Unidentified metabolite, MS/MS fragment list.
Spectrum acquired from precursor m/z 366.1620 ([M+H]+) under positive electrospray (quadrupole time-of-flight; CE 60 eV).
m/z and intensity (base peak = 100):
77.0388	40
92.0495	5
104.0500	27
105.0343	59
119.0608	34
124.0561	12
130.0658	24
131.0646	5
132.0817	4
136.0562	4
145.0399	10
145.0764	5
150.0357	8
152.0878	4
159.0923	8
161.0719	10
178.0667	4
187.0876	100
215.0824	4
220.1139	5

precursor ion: C21H21FN3O2+
fragments: 220.1139 C13H15FNO+, 150.0357 C8H5FNO+, 145.0764 C9H9N2+, 145.0399 C8H5N2O+, 124.0561 C7H7FN+, 119.0608 C7H7N2+, 92.0495 C6H6N+, 77.0388 C6H5+
diagnostic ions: 77.0388 = phenyl
formula: C21H20FN3O2
rdbe: 13
groups: amide, benzene ring, aryl fluoride
smiles: O=C(CCCc1nnc(-c2ccccc2)o1)N1CCCc2ccc(F)cc21
